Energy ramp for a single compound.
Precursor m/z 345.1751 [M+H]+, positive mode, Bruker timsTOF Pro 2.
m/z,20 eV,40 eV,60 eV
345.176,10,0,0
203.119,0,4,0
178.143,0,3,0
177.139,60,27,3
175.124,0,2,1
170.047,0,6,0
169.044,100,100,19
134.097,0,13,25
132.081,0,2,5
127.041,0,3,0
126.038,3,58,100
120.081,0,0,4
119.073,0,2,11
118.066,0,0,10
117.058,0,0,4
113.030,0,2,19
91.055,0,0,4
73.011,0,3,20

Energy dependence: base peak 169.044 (C7H9N2OS+) at low CE -> 126.038 (C6H8NS+) at high CE.
Fragments	177.139 C11H17N2+, 169.044 C7H9N2OS+, 134.097 C9H12N+, 126.038 C6H8NS+, 119.073 C8H9N+, 118.066 C8H8N+, 113.030 C5H7NS+
Formula	C18H24N4OS
Smiles	Cc1cnc(CCNC(=O)N2CCN(c3ccccc3C)CC2)s1
